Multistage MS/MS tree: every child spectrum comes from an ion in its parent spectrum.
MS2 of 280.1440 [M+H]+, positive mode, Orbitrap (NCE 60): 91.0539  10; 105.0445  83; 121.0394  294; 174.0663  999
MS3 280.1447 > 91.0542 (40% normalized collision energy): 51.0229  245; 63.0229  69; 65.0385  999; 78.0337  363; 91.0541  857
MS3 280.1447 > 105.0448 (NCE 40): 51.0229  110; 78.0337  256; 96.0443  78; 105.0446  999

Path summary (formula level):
C17H18N3O+ -(C10H11N3O)-> C7H7+
C17H18N3O+ -(C11H13NO)-> C6H5N2+
Formula	C17H17N3O
Smiles	CCC(Cc1ccccc1)c1nc(-c2cccnc2)no1
